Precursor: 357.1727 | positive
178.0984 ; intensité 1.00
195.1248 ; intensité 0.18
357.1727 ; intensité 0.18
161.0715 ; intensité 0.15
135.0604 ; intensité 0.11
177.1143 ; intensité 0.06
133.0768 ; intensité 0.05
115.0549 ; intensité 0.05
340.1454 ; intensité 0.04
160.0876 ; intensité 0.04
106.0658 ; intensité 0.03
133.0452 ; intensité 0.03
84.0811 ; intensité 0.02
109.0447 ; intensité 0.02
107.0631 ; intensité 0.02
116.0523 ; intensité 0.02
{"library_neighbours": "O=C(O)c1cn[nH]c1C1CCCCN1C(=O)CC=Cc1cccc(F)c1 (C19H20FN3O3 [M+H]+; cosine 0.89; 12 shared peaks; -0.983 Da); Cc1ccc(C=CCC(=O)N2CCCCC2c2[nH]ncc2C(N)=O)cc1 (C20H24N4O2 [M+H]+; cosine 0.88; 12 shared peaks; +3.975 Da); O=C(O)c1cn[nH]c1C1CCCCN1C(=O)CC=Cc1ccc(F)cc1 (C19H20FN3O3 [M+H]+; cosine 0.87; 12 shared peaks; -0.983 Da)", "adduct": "[M+H]+", "formula": "C19H21FN4O2", "fragments": "340.1454 C19H19FN3O2+; 161.0715 C9H9N2O+; 135.0604 C9H8F+", "smiles": "NC(=O)c1cn[nH]c1C1CCCCN1C(=O)CC=Cc1cccc(F)c1", "instrument": "Bruker timsTOF Pro 2", "collision_energy": "20/40/60 eV combined", "ccs": "188.2"}
